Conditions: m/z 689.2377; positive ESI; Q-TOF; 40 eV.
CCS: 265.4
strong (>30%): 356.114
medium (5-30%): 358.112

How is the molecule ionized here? [2M+Na]+. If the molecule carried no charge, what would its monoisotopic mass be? 333.1244. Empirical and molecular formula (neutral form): C17H20ClN3O2.
